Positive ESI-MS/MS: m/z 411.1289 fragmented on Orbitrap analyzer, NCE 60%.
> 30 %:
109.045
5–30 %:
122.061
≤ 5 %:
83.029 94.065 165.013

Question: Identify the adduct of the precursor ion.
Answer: [M+H]+
Question: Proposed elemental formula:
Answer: C21H19FN4O2S
Question: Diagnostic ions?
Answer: 109.045 = fluorobenzyl
Question: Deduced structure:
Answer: Cc1nn(Cc2ccc(F)cc2)c2sc(C(=O)NCCc3ccc(=O)[nH]c3)cc12
